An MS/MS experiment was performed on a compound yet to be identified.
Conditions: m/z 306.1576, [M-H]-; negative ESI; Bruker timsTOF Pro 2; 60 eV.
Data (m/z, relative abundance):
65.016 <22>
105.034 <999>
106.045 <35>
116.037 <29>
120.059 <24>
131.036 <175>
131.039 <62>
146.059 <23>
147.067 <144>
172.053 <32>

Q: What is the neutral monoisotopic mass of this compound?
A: 307.1644
Q: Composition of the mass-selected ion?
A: C14H20N5O3-
Q: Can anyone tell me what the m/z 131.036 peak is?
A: C6H3N4-
Q: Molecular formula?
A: C14H21N5O3
Q: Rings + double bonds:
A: 7
Q: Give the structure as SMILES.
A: COCCC(COC)NC(=O)c1c[nH]nc1-c1cnn(C)c1
